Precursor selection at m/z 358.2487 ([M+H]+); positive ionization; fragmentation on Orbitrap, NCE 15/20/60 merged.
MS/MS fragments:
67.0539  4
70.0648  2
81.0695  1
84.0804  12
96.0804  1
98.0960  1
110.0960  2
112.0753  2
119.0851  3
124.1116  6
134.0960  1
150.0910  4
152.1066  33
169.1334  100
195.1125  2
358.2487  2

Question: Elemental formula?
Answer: C21H31N3O2
Question: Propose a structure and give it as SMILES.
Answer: C1CCCC(C2CNC(=O)C2)N1C(=O)NC(C)Cc1cc(C)cc(C)c1
